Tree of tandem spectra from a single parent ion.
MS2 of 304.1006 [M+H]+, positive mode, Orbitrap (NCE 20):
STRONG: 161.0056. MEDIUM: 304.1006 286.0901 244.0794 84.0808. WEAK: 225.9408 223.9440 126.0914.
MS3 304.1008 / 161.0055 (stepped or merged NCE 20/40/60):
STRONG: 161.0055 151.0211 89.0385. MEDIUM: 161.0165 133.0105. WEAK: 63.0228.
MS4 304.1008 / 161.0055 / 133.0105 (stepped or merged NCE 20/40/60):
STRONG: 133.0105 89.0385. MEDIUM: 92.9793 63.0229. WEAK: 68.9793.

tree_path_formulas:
C16H18NO3S+, minus C7H13NO2 gives C9H5OS+, minus CO gives C8H5S+
1. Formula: C16H17NO3S
2. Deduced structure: O=C(O)CC1CCCCN1C(=O)c1cccc2ccsc12
